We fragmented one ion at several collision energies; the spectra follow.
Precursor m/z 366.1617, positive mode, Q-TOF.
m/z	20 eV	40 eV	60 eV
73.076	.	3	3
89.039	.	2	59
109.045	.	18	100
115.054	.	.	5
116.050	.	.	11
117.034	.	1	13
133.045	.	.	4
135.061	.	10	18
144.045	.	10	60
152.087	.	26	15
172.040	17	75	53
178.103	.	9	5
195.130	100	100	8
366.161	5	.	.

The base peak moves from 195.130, C11H16FN2+, at the lowest energy to 109.045, C7H6F+, at the highest.
- What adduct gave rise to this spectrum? [M+H]+
- Annotate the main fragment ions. 195.130 C11H16FN2+, 172.040 C10H6NO2+, 152.087 C9H11FN+, 144.045 C9H6NO+, 135.061 C9H8F+, 116.050 C8H6N+, 109.045 C7H6F+, 89.039 C7H5+
- Which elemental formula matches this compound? C21H20FN3O2
- Structure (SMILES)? O=C(c1c[nH]c(=O)c2ccccc12)N1CCNC(Cc2ccc(F)cc2)C1
